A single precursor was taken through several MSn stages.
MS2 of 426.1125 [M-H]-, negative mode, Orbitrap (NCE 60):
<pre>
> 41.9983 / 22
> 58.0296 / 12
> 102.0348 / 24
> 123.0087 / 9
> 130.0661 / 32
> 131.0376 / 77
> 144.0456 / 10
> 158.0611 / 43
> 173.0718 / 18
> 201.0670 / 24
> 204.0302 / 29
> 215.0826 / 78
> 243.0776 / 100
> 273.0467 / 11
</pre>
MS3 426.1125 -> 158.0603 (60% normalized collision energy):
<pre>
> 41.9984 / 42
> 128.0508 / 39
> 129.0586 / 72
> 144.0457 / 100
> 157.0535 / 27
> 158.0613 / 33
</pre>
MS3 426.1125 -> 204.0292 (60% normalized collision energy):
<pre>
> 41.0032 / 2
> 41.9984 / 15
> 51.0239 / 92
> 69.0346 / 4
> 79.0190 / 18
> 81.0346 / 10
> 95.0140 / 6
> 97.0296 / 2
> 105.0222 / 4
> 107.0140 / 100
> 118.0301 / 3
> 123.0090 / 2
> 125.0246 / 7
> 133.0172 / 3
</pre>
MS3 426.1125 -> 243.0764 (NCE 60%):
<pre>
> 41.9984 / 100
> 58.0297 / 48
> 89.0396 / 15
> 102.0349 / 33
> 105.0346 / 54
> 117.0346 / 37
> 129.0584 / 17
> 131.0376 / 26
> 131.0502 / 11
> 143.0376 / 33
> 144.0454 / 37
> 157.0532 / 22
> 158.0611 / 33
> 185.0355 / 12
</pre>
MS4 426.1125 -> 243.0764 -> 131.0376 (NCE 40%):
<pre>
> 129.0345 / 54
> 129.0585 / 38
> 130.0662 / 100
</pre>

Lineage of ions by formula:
C21H20N3O5S- -(C8H9NO2S)-> C13H11N2O3-
State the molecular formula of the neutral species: C21H21N3O5S
Output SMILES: COc1ccc(-c2c(C)noc2NC(C)=O)cc1S(=O)(=O)N1CCc2ccccc21
Which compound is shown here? N-{4-[3-(2,3-DIHYDRO-1H-INDOLE-1-SULFONYL)-4-METHOXYPHENYL]-3-METHYL-1,2-OXAZOL-5-YL}ACETAMIDE
